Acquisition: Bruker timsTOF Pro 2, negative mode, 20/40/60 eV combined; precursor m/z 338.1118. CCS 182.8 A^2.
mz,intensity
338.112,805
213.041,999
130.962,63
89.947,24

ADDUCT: [M-H]-
FORMULA: C14H21N5OS2
SMILES: CCc1nnc(C(C)Sc2nnc(NC3CCCCC3)s2)o1
